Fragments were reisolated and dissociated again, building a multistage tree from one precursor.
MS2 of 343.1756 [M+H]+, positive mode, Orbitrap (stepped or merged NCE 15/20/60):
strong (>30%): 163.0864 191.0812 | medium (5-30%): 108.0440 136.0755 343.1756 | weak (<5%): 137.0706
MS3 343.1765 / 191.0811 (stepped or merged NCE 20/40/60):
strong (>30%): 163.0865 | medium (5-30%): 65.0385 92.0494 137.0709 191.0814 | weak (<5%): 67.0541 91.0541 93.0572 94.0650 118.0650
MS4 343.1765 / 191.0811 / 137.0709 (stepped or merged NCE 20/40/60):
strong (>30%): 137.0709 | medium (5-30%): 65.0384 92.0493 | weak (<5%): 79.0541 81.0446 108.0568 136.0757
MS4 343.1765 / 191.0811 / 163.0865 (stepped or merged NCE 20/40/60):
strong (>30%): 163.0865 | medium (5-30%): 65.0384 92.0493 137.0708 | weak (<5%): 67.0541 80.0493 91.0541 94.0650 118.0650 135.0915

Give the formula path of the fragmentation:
C18H23N4O3+, minus C8H12N2O gives C10H11N2O2+, minus C3H2O gives C7H9N2O+
C18H23N4O3+, minus C8H12N2O gives C10H11N2O2+, minus CO gives C9H11N2O+
Chemical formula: C18H22N4O3. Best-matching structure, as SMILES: O=C(NCc1ccc(OCC)nc1)C(C)n1nc2c(cc1=O)CCC2.
